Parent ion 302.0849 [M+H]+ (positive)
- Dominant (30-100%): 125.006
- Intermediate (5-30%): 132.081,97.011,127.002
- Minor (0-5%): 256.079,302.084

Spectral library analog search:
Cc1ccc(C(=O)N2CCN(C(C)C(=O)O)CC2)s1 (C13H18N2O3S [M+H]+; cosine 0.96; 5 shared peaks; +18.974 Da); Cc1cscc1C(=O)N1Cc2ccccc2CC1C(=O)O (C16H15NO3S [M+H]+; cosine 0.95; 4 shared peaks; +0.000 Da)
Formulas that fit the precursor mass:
C16H15NO3S (+1.2 ppm), C11H18F3NOS2 (-1.9 ppm), C8H11F4N5O3 (-7.2 ppm); 45 CHNOPSFCl formulas within 10 ppm
Elemental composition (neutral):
C16H15NO3S
Annotated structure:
Cc1ccc(C(=O)N2CCC(C(=O)O)c3ccccc32)s1
Instrument:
Bruker timsTOF Pro 2
Which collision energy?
stepped 20/40/60 eV
Collision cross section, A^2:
163.2
